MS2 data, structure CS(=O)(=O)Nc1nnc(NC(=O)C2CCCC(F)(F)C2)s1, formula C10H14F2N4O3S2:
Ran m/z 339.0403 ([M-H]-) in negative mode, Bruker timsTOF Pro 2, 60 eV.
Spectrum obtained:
strong (>30%): 167.063 115.008 [C2H3N4S-]
medium (5-30%): 187.069 72.986 118.991 114.000 87.973
weak (<5%): 71.978 103.968 116.006 97.980 [C2N3S-] 83.036 147.057
Ion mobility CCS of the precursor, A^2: 185.5
